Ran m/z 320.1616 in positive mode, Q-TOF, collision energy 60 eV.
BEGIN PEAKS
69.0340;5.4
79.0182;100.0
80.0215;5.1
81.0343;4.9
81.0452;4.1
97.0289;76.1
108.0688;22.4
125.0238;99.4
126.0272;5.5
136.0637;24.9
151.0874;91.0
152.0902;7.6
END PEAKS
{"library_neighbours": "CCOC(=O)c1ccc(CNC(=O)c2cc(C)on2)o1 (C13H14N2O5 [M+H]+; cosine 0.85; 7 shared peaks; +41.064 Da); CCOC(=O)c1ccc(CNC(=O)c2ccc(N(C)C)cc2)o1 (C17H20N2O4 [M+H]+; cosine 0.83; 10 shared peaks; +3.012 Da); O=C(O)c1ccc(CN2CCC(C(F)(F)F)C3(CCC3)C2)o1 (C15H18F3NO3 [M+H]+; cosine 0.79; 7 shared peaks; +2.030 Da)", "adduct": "[M+H]+", "candidate_formulas": "C14H26NO5P (-1.7 ppm), C16H21N3O4 (+3.5 ppm), C10H23F2N3O6 (-3.7 ppm); 32 CHNOPSFCl formulas within 10 ppm", "formula": "C16H21N3O4", "smiles": "CCOC(=O)c1ccc(CNC(=O)c2cc(C(C)C)n(C)n2)o1"}
